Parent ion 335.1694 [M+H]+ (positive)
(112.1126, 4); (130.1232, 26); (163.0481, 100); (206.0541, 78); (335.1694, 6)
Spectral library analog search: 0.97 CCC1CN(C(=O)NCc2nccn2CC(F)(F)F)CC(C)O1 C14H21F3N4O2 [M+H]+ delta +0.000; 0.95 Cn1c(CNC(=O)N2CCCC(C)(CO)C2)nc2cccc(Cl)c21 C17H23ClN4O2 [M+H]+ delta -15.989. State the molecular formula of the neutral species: C14H21F3N4O2. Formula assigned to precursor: C14H22F3N4O2+. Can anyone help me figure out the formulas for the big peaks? 206.0541 C7H7F3N3O+, 163.0481 C6H6F3N2+, 130.1232 C7H16NO+. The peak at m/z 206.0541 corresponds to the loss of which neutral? C7H15NO. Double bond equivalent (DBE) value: 5. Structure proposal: CC1CN(C(=O)NCc2nccn2CC(F)(F)F)CC(C)(C)O1. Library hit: 2,2,6-trimethyl-N-{[1-(2,2,2-trifluoroethyl)-1H-imidazol-2-yl]methyl}morpholine-4-carboxamide. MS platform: Bruker timsTOF Pro 2. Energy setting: stepped 20/40/60 eV. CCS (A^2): 178.0.
